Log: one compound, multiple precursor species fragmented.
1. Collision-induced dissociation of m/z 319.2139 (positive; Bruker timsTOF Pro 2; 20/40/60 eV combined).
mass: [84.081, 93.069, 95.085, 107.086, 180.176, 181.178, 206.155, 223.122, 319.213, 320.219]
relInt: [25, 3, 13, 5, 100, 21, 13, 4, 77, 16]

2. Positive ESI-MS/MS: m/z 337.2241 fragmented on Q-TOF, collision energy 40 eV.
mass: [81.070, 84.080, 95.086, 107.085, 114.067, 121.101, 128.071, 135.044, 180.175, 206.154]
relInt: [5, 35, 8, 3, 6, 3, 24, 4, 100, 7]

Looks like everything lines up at 336.2172 from 319.2139 as [M+H-H2O]+; 336.2168 from 337.2241 as [M+H]+ neutral.
What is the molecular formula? C17H28N4O3
Annotated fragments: from the [M+H]+ precursor, 206.154 C13H20NO+; 180.175 C12H22N+; 114.067 C4H8N3O+; 95.086 C7H11+; 84.080 C5H10N+
Resolved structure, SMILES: Cc1nonc1CNC(=O)N1CCCCC1C1CC(C)CCC1O
